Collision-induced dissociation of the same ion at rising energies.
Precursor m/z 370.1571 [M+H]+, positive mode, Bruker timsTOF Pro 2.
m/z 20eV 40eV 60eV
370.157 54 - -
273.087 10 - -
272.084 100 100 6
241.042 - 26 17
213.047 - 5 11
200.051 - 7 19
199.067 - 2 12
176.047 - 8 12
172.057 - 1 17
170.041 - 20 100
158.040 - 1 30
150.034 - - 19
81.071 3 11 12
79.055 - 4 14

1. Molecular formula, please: C20H20FN3O3
2. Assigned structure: C(=O)(NC1CCC(O)CC1)c1cc(-c2ccc(F)cc2)nc2onc(C)c12
